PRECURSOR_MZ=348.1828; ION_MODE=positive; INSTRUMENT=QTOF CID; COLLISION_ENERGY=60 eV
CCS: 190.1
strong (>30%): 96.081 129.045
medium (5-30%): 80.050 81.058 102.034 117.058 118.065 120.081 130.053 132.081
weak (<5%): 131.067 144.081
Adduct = [M+H]+
Formula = C20H21N5O
Smiles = CN1CCC(CNC(=O)c2cnc3ccccc3n2)C1c1cccnc1
Name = N-{[(2R,3S)-1-methyl-2-(pyridin-3-yl)pyrrolidin-3-yl]methyl}quinoxaline-2-carboxamide
